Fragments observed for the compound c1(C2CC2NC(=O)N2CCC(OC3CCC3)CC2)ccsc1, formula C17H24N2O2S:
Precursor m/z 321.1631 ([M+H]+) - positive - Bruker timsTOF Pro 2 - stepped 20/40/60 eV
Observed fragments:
"MZ","rel_int (%)","label"
"77.0395","3","C6H5+"
"79.0550","6","C6H7+"
"82.0660","3","C5H8N+"
"84.0816","66","C5H10N+"
"96.0810","2","C6H10N+"
"97.0113","10","C5H5S+"
"110.0608","4","C6H8NO+"
"110.0970","13","C7H12N+"
"123.0268","86","C7H7S+"
"127.0873","9","C6H11N2O+"
"128.0712","27","C6H10NO2+"
"138.1283","100","C9H16N+"
"145.0979","3","C6H13N2O2+"
"156.1390","9","C9H18NO+"
"182.1183","42","C10H16NO2+"
"199.1447","10","C10H19N2O2+"
"321.1636","6","C17H25N2O2S+"
